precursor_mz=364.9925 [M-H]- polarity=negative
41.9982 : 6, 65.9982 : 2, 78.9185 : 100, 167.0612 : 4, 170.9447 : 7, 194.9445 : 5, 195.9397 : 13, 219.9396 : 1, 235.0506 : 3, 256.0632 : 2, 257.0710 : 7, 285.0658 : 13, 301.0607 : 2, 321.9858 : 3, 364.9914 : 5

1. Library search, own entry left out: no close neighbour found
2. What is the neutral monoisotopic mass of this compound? 366.0004
3. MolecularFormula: C18H11BrN2O2
4. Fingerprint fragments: 78.9185 = bromide, 41.9982 = cyanate
5. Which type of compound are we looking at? Pyridines and derivatives / Phenylpyridines
6. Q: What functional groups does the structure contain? phenol; nitrile; benzene ring; pyridine; aryl bromide
7. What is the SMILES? N#Cc1c(-c2ccccc2)cc(-c2cc(Br)ccc2O)[nH]c1=O
8. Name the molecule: TCS PIM-1 1
9. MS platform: Orbitrap ID-X
10. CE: NCE 60
